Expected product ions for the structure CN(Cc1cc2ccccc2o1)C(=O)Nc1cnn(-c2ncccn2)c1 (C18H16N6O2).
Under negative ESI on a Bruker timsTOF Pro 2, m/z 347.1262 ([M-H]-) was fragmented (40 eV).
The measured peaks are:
strong | 160.0765 [C10H10NO-]
medium | 133.0658 [C9H9O-] / 144.0455 [C9H6NO-]
weak | 117.0341 [C8H5O-] / 132.0576 / 142.0657 [C10H8N-] / 158.0614 [C10H8NO-] / 186.0418 [C8H4N5O-]
CCS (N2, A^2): 193.7
